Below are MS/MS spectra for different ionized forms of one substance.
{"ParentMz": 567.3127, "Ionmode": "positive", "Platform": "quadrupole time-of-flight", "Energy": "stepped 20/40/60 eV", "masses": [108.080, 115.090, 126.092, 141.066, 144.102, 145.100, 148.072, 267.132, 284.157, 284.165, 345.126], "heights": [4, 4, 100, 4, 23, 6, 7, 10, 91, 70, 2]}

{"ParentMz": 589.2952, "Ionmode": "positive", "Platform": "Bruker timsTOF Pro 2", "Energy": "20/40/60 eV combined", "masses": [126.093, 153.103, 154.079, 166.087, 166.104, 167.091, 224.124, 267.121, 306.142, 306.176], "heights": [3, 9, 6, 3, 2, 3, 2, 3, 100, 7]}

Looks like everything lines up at 283.1527 from 567.3127 as [2M+H]+, 283.1530 from 589.2952 as [2M+Na]+ neutral.
Question: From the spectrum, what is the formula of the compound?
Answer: C13H21N3O4
Question: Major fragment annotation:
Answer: from the [2M+Na]+ precursor, 306.142 C13H21N3NaO4+, 153.103 C8H13N2O+
Question: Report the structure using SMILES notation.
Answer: NC(=O)C1CC(NC(=O)N2CCCC(CC(=O)O)C2)C1
